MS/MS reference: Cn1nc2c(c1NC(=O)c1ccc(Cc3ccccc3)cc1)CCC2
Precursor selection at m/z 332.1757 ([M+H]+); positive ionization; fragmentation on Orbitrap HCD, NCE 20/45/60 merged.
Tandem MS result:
139.086/31|152.062/189|165.070/120 <C13H9+>|166.078/69 <C13H10+>|
167.086/98 <C13H11+>|195.081/1000 <C14H11O+>|332.176/862 <C21H22N3O+>
